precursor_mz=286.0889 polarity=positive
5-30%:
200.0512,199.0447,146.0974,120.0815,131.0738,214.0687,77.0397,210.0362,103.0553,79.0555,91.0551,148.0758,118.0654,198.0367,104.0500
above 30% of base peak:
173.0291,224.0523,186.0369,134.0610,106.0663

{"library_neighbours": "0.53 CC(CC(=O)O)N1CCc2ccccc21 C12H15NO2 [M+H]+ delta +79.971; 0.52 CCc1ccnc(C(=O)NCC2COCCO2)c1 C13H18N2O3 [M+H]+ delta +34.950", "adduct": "[M+H]+", "formula": "C13H13F2NO4", "smiles": "C=CCOC(C)C(=O)Nc1ccc2c(c1)OC(F)(F)O2", "instrument": "Bruker timsTOF Pro 2", "collision_energy": "40 eV", "ccs": "163.0"}
